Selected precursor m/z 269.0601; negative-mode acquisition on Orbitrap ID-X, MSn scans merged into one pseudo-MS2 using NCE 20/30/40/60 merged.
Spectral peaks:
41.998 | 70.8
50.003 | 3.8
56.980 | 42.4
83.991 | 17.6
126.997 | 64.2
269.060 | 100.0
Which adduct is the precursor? [M-H]-. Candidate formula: C11H14N2O4S. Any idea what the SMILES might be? C(NC(=O)c1cscn1)C1(C(=O)O)CCOCC1. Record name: 4-{[(1,3-thiazol-4-yl)formamido]methyl}oxane-4-carboxylic acid.
